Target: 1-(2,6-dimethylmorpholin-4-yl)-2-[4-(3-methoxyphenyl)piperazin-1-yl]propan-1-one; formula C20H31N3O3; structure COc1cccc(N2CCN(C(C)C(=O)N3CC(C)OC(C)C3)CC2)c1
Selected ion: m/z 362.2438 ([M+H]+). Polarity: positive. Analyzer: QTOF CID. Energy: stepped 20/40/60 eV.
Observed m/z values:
ions <- data.frame(mz = c(84.081, 107.049, 134.060, 150.092, 162.092, 176.106, 189.103, 190.111, 204.126, 219.150, 362.244),
  intensity = c(23, 5, 12, 4, 24, 2, 2, 22, 4, 100, 51),
  ion = c("C5H10N+", "C7H7O+", "C8H8NO+", "C9H12NO+", "C10H12NO+", "C11H14NO+", "C11H13N2O+", "C11H14N2O+", "C12H16N2O+", "C13H19N2O+", "C20H32N3O3+"))
CCS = 196.1
